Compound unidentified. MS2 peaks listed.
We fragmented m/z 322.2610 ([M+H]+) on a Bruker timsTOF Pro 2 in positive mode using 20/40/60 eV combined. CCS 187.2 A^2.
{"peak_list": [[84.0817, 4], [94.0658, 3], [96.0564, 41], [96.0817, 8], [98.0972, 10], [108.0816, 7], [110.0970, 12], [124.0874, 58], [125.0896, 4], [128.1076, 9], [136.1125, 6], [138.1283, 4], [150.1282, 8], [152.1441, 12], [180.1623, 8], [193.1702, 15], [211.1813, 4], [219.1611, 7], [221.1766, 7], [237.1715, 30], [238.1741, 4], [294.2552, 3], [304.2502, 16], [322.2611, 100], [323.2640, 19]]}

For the [M+H]+ case the neutral comes to 322.2610 - 1.0073 = 321.2537 Da.
6 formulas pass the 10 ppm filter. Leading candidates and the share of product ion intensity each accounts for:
C14H32FN5O2 -0.9 ppm, 15%
C15H36N3O2P -2.5 ppm, 10%
C17H31N5O +2.7 ppm, 87%
C16H35NO5 +6.8 ppm, 15%
C14H35N5OS -7.8 ppm, 6%
m/z 193.1702 fits C12H21N2+ from C17H31N5O but has no sub-formula in C16H35NO5.
Formula C17H31N5O matches the most product ion signal (+2.7 ppm, 5 rings plus double bonds).
Interpretation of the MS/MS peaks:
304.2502 C17H30N5+, loss of water (H2O)
237.1715 C12H21N4O+, loss of piperidine (C5H11N)
193.1702 C12H21N2+, loss of C5H11N3O
124.0874 C6H10N3+, loss of C11H22N2O
96.0564 C4H6N3+, loss of C13H26N2O
Our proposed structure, C1CC(O)(CN2CCCCC2)CCN1Cc1c(C)nnn1CC, matches the formula C17H31N5O.
